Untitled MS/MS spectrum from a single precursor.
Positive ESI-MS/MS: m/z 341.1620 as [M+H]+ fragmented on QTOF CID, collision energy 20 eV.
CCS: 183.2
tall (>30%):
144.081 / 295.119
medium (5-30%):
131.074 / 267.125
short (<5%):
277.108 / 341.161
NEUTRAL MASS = 340.1535
PRECURSOR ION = C18H21N4O3+
FRAGMENTS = 295.119 C16H15N4O2+, 267.125 C15H15N4O+, 144.081 C10H10N+, 131.074 C9H9N+
NEUTRAL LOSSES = C2H6O (ethanol) to 295.119
FORMULA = C18H20N4O3
RDBE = 11
GROUPS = ester; amide; aniline nitrogen; benzene ring; pyrazole; alkyne
SMILES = c1c(C#C)cccc1N(C)CC(=O)Nc1c(C(=O)OCC)cnn1C
